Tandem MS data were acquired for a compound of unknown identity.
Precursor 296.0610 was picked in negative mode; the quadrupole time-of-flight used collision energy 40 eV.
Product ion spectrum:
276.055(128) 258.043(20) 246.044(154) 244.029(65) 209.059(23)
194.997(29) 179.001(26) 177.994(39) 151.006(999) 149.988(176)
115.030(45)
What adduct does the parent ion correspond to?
[M-H]-
Looking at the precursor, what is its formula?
C13H12ClFN3O2-
Which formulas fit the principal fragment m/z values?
276.055 C13H11ClN3O2-; 246.044 C12H9ClN3O-; 151.006 C7H4ClN2-
Which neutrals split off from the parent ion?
FH (hydrogen fluoride) to 276.055
Molecular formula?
C13H13ClFN3O2
Inferred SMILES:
O=C(c1n[nH]c2ccc(Cl)cc12)N1CC(F)CC1CO
Which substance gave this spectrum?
[(2S,4S)-1-(5-chloro-1H-indazole-3-carbonyl)-4-fluoropyrrolidin-2-yl]methanol
